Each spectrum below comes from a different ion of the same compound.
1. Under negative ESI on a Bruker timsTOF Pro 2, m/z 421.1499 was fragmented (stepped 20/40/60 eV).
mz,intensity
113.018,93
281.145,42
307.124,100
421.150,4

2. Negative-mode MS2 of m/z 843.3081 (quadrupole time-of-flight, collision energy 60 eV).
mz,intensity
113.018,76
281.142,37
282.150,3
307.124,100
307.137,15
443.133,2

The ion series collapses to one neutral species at 422.1572 from 421.1499 as [M-H]-; 422.1577 from 843.3081 as [2M-H]-.
formula	C18H26N6O2S2
fragments	from the [M-H]- precursor, 307.124 C14H19N4O2S-; 281.145 C13H21N4OS-; 113.018 C4H5N2S-
smiles	Cc1cnc(NC(=O)NCC2CCCC(CNC(=O)Nc3ncc(C)s3)C2)s1
